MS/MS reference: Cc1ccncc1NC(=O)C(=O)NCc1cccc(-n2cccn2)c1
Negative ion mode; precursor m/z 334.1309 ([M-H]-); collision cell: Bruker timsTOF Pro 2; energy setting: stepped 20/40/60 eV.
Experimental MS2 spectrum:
- (107.062 | 1.000) <C6H7N2->
- (133.041 | 0.032) <C7H5N2O->
- (145.077 | 0.092) <C9H9N2->
- (263.129 | 0.081)
- (334.131 | 0.331) <C18H16N5O2->
